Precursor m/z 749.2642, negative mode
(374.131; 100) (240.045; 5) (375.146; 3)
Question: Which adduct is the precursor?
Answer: [2M-H]-
Question: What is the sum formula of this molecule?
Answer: C17H21N5O3S
Question: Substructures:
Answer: sulfonamide; benzene ring; imidazole
Question: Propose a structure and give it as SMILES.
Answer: Cn1c(=O)n(C)c2cc(S(=O)(=O)NCC3CCc4nccn4C3)ccc21
Question: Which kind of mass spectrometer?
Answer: Bruker timsTOF Pro 2
Question: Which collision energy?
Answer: 60 eV
Question: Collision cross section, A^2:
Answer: 262.2
